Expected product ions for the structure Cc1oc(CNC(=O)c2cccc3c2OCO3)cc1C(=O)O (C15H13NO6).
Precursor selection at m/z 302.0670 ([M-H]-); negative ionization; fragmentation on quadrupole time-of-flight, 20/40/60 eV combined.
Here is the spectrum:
MAJOR, > 30 %: 213.043 [C12H7NO3-]
MODERATE, 5–30 %: 302.067 [C15H12NO6-] 228.066 [C13H10NO3-] 185.048 91.018 [C6H3O-]
MINOR, ≤ 5 %: 184.040
Ion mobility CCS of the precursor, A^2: 178.4
